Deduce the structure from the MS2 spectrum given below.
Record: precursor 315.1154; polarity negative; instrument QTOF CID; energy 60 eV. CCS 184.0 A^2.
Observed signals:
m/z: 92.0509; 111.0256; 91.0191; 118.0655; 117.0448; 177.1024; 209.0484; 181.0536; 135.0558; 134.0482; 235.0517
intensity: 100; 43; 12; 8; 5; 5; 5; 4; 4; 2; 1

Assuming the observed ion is [M-H]-, M is 315.1154 + 1.0073 = 316.1227 Da.
Mass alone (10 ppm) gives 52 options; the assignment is C17H17FN2O3, error +1.1 ppm, RDBE 10.
Annotated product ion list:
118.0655 C8H8N-, loss of C9H8FNO3
117.0448 C7H5N2-, loss of C10H11FO3
111.0256 C6H4FO-, loss of C11H12N2O2
92.0509 C6H6N-, loss of C11H10FNO3
91.0191 C6H3O-, loss of C11H13FN2O2
Annotated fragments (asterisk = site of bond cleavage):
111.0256 *c1ccc(O)cc1F
92.0509 *Nc1ccc(*)cc1
91.0191 *c1ccc(O)cc1*
Answer: C17H17FN2O3, O=C(NC(C)C)c1ccc(NC(=O)c2ccc(O)cc2F)cc1
